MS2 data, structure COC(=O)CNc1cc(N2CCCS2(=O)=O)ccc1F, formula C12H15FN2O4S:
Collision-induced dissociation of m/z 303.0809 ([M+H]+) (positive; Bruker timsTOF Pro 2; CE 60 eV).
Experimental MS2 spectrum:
77.040 = 0.087
95.030 = 0.071 C6H4F+
104.050 = 0.115
122.041 = 0.237 C7H5FN+
123.048 = 0.268
124.056 = 0.207 C7H7FN+
150.063 = 0.073
151.067 = 1.000 C8H8FN2+
